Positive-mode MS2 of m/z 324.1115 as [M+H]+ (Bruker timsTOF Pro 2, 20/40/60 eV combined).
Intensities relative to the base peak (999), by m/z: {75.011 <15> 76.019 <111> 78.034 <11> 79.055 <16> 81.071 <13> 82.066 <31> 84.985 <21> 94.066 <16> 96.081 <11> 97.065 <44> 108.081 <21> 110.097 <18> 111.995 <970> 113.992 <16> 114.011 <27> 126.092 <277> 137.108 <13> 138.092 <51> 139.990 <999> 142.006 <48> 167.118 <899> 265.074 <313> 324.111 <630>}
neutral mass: 323.1037
precursor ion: C15H19ClN3O3+
formula: C15H18ClN3O3
name: (3aR,7aR)-2-(5-chloropyridine-3-carbonyl)-N-methyl-octahydropyrano[3,4-c]pyrrole-7a-carboxamide
smiles: CNC(=O)C12CCOCC1CN(C(=O)c1cncc(Cl)c1)C2
